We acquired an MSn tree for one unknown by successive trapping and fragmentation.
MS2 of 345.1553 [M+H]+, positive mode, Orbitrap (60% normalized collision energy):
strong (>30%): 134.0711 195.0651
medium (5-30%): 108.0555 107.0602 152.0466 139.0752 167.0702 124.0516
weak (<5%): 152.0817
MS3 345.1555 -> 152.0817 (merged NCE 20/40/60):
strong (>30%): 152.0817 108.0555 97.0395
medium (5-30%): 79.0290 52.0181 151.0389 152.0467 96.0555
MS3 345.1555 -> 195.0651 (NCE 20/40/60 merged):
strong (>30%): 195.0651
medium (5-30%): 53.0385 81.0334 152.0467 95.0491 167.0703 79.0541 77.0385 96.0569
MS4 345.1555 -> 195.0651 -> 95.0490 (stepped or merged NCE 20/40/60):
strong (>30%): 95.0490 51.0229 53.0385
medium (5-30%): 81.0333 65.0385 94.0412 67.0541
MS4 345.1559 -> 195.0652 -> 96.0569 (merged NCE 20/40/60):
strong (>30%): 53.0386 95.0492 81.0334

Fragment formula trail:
C17H21N4O4+ -(C7H10N4)-> C10H11O4+
Formula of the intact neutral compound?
C17H20N4O4
Connectivity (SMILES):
COc1cc(C(=O)NC2CN(c3cnccn3)C2)cc(OC)c1OC
